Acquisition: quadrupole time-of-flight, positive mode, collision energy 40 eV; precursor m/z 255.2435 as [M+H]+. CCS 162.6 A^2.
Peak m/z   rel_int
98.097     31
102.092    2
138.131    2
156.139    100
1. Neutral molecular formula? C15H30N2O
2. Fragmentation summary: 156.139 C9H18NO+, 98.097 C6H12N+
3. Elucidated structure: CC(O)CN1CCC(CNCC2CCCC2)CC1
4. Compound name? 1-(4-{[(cyclopentylmethyl)amino]methyl}piperidin-1-yl)propan-2-ol
